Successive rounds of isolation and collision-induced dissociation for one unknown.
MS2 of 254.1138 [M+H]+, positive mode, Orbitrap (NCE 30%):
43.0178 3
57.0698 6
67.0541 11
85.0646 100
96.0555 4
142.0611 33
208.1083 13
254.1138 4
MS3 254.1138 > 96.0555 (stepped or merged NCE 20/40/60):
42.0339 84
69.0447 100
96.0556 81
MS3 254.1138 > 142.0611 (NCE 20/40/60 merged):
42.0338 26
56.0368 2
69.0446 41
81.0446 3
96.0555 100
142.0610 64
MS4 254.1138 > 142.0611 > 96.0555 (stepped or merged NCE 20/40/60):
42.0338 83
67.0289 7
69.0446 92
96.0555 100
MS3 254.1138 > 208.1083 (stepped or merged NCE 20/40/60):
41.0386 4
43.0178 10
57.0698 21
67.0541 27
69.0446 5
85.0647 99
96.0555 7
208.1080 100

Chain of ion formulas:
C11H16N3O4+ -(C7H10O4)-> C4H6N3+
C11H16N3O4+ -(C6H8O2)-> C5H8N3O2+ -(CH2O2)-> C4H6N3+
C11H16N3O4+ -(CH2O2)-> C10H14N3O2+
1. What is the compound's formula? C11H15N3O4
2. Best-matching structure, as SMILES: n1(CC(=O)O)cc(NC(=O)C2CCCCO2)cn1
